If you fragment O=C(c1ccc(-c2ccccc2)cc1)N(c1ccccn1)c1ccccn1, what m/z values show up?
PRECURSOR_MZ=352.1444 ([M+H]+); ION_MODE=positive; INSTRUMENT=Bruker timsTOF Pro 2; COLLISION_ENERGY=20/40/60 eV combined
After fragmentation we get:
151.055 5
152.063 35
153.070 35
181.066 100
257.108 5
352.145 7
